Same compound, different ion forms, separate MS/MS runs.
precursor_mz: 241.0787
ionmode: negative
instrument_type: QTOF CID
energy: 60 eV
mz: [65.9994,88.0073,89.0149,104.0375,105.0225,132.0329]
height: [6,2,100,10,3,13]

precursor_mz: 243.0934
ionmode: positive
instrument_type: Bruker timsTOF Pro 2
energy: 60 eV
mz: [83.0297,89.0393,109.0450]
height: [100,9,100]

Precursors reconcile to 242.0860 from 241.0787 as [M-H]-; 242.0861 from 243.0934 as [M+H]+.
1. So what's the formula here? C14H11FN2O
2. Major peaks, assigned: from the [M+H]+ precursor, 109.0450 C7H6F+
3. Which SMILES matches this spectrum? Cc1ccn(Cc2cccc(F)c2)c(=O)c1C#N
